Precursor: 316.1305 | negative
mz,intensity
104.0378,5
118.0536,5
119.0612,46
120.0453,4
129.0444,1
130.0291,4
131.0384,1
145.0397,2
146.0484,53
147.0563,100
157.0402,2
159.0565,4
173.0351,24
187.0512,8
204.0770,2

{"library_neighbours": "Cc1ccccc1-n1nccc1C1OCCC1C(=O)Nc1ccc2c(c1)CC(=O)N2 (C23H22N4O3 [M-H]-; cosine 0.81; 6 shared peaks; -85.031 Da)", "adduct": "[M-H]-", "formula": "C16H19N3O4", "precursor_ion": "C16H18N3O4-", "smiles": "O=C(CN1CCCCC(O)C1=O)Nc1ccc2c(c1)CC(=O)N2", "instrument": "Bruker timsTOF Pro 2", "collision_energy": "60 eV", "ccs": "180.5"}
